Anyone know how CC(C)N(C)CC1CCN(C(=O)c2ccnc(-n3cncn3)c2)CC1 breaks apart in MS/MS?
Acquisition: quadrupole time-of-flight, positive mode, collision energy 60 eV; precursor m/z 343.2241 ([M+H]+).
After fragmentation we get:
#	m/z (Th)	I
1	91.0295	6.8
2	118.0408	60.1
3	145.0518	100.0
4	146.0359	2.3
5	173.0469	30.7
